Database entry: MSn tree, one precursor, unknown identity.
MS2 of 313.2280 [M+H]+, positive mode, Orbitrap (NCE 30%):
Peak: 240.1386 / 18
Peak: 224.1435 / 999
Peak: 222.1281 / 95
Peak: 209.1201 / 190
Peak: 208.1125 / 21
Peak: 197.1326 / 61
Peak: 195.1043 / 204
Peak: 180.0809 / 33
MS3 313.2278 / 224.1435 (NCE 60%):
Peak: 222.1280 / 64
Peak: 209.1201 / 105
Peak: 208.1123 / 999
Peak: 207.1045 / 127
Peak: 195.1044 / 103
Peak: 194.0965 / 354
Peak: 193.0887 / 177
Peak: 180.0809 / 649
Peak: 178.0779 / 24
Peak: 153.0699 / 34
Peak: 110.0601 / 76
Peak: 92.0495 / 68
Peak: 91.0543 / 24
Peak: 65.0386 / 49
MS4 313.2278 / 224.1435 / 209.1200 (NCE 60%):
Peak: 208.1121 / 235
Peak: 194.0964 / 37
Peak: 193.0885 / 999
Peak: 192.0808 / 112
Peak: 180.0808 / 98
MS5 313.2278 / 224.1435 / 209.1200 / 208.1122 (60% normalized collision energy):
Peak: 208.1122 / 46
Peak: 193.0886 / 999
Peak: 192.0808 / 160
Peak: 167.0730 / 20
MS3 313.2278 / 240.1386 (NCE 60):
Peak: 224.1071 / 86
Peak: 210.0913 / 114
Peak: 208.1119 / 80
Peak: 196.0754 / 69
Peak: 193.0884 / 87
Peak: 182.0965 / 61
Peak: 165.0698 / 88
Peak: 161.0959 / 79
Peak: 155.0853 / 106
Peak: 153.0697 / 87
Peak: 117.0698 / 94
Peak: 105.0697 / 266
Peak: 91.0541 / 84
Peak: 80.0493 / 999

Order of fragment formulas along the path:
C20H29N2O+, minus C4H11NO gives C16H18N+, minus CH3 gives C15H15N+, minus H gives C15H14N+
C20H29N2O+, minus C4H11N gives C16H18NO+
{"formula": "C20H28N2O", "smiles": "CCc1cccc(CC)c1C(OCCN(C)C)c1ccncc1"}
